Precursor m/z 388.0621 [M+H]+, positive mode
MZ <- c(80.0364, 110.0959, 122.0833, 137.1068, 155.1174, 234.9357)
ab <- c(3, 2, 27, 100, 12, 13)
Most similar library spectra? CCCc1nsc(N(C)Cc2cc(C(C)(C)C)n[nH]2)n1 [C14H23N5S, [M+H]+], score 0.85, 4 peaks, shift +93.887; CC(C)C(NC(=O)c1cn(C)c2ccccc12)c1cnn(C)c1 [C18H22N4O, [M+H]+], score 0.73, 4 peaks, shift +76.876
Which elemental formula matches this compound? C13H18IN5O
What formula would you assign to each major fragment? 234.9357 C5H4IN2O+, 137.1068 C8H13N2+, 122.0833 C7H10N2+, 80.0364 C4H4N2+
Structural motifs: amide, pyrazole
Assigned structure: Cn1ncc(I)c1C(=O)NCc1cc(C(C)(C)C)n[nH]1
Instrument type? Orbitrap ID-X
Which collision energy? NCE 60%
